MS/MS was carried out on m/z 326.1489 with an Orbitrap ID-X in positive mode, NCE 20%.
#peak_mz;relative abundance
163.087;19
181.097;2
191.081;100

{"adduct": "[M+H]+", "neutral_mass": "325.1426", "formula": "C18H19N3O3", "rdbe": "11", "groups": "amide, ketone, benzene ring", "smiles": "CC(=O)c1ccc(NC(=O)Cn2nc3c(cc2=O)CCCC3)cc1"}
